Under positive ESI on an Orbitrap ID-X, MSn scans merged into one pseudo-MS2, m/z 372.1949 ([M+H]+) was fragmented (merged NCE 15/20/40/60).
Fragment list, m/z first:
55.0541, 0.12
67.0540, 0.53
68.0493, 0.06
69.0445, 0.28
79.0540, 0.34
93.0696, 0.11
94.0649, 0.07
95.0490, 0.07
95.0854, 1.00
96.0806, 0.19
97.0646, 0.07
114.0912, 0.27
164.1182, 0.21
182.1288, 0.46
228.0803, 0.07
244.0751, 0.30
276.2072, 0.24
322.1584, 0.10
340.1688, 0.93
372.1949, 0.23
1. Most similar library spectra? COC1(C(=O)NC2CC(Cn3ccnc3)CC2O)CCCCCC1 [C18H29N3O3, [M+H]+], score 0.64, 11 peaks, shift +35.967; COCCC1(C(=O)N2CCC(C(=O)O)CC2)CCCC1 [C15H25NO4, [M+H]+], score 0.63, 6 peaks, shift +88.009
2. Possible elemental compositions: C17H29N3O4S (-0.7 ppm), C14H27F2N3O6 (+2.2 ppm), C25H25NO2 (-2.4 ppm), C17H27ClFN5O (-3.2 ppm), C20H28F3NS (-4.9 ppm); 30 CHNOPSFCl formulas within 5 ppm
3. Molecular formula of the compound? C17H29N3O4S
4. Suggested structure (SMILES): COC1(CS(=O)(=O)NC2CC(Cn3cccn3)CC2O)CCCCC1
5. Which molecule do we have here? rac-N-[(1R,2R)-2-hydroxy-4-[(1H-pyrazol-1-yl)methyl]cyclopentyl]-1-(1-methoxycyclohexyl)methanesulfonamide
